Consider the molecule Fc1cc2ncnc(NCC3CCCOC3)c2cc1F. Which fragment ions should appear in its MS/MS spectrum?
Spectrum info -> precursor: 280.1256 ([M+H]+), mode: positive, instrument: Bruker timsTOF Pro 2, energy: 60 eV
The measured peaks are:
77.039	24	C6H5+
79.055	49	C6H7+
81.070	21	C6H9+
88.019	65
113.020	113
128.031	26
138.015	139
139.023	110
140.032	225
155.042	43
165.027	999	C8H3F2N2+
167.042	674	C8H5F2N2+
174.047	52	C9H5FN3+
182.053	182	C8H6F2N3+
193.046	49
194.053	500	C9H6F2N3+
205.058	21	C11H7F2N2+
206.053	29	C10H6F2N3+
